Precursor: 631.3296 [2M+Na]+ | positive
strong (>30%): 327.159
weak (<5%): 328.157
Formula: C16H21FN4O
Instrument: Bruker timsTOF Pro 2
Collision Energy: stepped 20/40/60 eV
Ccs: 235.1
